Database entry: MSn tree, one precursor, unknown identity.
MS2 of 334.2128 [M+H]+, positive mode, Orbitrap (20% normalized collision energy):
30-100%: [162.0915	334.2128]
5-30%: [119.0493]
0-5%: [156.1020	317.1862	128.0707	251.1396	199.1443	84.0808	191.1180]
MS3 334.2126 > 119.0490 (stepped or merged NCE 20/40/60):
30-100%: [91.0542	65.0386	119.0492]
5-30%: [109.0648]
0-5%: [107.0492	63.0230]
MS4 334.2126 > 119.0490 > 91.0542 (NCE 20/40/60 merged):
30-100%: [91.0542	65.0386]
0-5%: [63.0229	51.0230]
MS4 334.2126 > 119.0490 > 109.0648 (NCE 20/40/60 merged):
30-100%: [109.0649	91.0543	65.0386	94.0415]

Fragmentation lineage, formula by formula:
C18H28N3O3+ -(C10H21N3O2)-> C8H7O+ -(CO)-> C7H7+
Question: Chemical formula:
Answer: C18H27N3O3
Question: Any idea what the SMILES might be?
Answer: C(=O)(NCCNC1CCN(C(=O)OCC)CC1)c1ccccc1C
